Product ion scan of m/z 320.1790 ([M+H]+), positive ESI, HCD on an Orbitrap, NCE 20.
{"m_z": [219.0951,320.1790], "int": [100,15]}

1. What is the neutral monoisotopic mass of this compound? 319.1718
2. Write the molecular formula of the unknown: C17H25N3OS
3. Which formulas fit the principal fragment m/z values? 219.0951 C12H15N2S+
4. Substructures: amide, aniline nitrogen, benzene ring, piperidine
5. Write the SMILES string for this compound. c1cccc(N2CCCCC2)c1NC(=S)NC(=O)CCCC
6. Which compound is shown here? N-pentanoyl-N'-[2-(1-piperidinyl)phenyl]thiourea
